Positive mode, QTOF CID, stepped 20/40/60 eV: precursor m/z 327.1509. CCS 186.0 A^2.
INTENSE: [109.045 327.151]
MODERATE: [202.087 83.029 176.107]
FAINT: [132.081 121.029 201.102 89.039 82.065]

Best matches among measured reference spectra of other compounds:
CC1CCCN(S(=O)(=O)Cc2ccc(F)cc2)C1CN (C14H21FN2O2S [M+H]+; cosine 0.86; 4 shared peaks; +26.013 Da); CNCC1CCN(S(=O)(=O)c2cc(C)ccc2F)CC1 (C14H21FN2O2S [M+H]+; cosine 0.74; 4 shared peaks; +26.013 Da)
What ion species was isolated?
[M+H]+
Monoisotopic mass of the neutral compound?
326.1431
Formula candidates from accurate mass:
C10H22N4O8 (-0.4 ppm), C10H21F2N6O2P (+1.4 ppm), C19H19FN2O2 (+1.7 ppm), C16H23ClF4 (+3.6 ppm), C9H23ClN8OS (+9.9 ppm); 42 CHNOPSFCl formulas within 10 ppm
Which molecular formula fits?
C19H19FN2O2
What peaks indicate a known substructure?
109.045 = fluorobenzyl
Q: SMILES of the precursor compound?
c1ccc(F)c(CNC(=O)c2ccc(N3CCCCC3=O)cc2)c1
